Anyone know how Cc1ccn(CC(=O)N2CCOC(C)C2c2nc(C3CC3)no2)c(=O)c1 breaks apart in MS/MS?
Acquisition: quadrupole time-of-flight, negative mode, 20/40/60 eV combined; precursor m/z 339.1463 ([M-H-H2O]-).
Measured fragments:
(125.0359,100) (C5H5N2O2-); (129.0578,10); (130.0665,51); (169.0754,2); (213.1038,91) (C13H13N2O-); (339.1464,5) (C18H19N4O3-)
CCS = 190.5
